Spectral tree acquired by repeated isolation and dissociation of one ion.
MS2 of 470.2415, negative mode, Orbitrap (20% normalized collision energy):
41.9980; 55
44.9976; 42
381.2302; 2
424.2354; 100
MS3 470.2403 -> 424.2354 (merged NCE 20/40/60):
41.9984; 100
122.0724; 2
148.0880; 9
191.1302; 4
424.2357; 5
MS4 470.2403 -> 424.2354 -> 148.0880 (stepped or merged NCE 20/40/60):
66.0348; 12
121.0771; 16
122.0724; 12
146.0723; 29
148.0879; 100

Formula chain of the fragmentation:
C24H32N5O5- -(CH2O2)-> C23H30N5O3- -(C15H20N2O3)-> C8H10N3-
PRECURSOR_TYPE: [M+HCOO]-
Formula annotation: C23H31N5O3
Give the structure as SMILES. Cc1nnc(N2CCN(C(=O)CC(C)Cc3ccccc3OC)CC2)c(C(N)=O)c1C
